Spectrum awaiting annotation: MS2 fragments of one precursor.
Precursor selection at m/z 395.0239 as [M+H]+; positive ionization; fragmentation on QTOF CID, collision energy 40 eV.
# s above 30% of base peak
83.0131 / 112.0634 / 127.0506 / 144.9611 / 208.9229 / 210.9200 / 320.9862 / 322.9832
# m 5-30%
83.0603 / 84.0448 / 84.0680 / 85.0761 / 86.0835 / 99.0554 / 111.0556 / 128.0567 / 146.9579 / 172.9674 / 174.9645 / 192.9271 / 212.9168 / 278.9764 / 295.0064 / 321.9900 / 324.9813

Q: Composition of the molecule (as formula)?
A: C14H16Cl2N2O5S
Q: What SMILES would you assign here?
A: C1CN(S(=O)(=O)c2cc(Cl)ccc2Cl)CCN1C(=O)C(C)C(=O)O
Q: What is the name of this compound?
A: 3-[4-(2,5-dichlorobenzenesulfonyl)piperazin-1-yl]-2-methyl-3-oxopropanoic acid
